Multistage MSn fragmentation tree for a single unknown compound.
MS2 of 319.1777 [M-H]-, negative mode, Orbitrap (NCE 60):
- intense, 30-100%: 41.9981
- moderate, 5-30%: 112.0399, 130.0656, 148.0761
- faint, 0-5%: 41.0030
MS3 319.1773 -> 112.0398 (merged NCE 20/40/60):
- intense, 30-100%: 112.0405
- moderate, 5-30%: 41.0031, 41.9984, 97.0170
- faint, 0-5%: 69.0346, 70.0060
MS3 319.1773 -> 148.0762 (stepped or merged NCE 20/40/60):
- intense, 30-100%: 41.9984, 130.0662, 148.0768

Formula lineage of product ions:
C16H23N4O3- -(C11H17N3O)-> C5H6NO2-
C16H23N4O3- -(C7H13N3O2)-> C9H10NO-
1. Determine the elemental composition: C16H24N4O3
2. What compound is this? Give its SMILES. O=C(C(C)NC(=O)CNC(C)(C(N)=O)c1ccccc1)N(C)C
